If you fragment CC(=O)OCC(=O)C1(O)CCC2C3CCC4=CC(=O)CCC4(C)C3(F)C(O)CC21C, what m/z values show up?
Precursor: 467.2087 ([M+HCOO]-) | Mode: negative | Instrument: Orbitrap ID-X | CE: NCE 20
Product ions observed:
44.9976 77
59.0131 100
101.0236 4
341.1744 9
349.1809 10
361.1809 4
391.1911 3
421.2020 20
